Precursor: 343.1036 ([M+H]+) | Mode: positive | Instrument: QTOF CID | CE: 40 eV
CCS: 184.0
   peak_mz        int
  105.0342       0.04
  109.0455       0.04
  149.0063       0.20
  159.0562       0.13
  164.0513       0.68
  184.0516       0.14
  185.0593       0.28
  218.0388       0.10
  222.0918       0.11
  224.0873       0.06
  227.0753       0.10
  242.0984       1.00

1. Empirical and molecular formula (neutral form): C17H15FN4OS
2. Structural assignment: Cc1cc(NC(=O)c2ccccc2CSc2nnc[nH]2)ccc1F
